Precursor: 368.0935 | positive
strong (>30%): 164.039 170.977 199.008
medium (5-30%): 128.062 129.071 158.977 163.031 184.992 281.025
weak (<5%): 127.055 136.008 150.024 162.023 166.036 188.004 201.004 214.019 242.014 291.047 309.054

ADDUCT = [M+H]+
CANDIDATE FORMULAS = C15H17F4NO3S (-0.8 ppm), C17H15F2NO6 (-1.4 ppm), C17H19Cl2N3O2 (+2.2 ppm), C10H20F2NO9P (+5.0 ppm), C21H15F2NOS (+5.4 ppm); 127 CHNOPSFCl formulas within 10 ppm
FORMULA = C17H19Cl2N3O2
FRAGMENTS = 199.008 C10H9Cl2+, 170.977 C8H5Cl2+, 164.039 C10H9Cl+, 163.031 C10H8Cl+, 129.071 C10H9+
SMILES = n1oc(C2(c3ccc(Cl)c(Cl)c3)CCC2)nc1C(C)(C)NC(C)=O
INSTRUMENT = Bruker timsTOF Pro 2
COLLISION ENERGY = 40 eV
CCS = 182.9
